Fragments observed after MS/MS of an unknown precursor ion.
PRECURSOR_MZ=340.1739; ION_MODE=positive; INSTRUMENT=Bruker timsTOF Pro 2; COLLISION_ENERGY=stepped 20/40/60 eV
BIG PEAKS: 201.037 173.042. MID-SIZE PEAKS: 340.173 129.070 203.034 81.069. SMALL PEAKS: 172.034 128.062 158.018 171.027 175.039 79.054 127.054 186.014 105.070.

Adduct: [M+H-H2O]+
Formula: C21H27NO2S
Groups: amide; alcohol; benzene ring; thiophene
Smiles: Cc1ccc(-c2ccsc2C(=O)NCCCC2CCCCC2O)cc1
